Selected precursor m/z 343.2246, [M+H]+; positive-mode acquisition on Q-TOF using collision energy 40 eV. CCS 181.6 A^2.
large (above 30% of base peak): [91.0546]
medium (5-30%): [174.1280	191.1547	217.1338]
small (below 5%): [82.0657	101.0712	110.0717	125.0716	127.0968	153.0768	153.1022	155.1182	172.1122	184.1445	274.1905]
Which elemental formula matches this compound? C18H26N6O. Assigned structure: CC(Cn1cncn1)NC(=O)NC1CN(Cc2ccccc2)CC1C.
